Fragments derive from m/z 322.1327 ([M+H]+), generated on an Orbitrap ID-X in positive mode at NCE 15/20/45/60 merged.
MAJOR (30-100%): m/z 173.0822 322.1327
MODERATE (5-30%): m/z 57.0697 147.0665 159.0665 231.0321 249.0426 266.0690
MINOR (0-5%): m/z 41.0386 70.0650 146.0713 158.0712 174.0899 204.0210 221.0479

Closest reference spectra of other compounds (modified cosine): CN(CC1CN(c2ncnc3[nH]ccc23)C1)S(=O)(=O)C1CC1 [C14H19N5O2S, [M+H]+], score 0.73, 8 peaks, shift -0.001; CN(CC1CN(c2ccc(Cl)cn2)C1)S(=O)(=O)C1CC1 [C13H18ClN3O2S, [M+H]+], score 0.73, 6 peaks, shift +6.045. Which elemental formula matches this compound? C14H19N5O2S. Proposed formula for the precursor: C14H20N5O2S+. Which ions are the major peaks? 173.0822 C9H9N4+; 159.0665 C8H7N4+; 147.0665 C7H7N4+. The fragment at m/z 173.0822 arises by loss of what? C5H11NO2S. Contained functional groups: sulfonamide, imidazole. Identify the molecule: N-[(1-{imidazo[1,2-b]pyridazin-6-yl}azetidin-3-yl)methyl]-N-methylcyclopropanesulfonamide. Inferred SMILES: CN(CC1CN(c2ccc3nccn3n2)C1)S(=O)(=O)C1CC1.
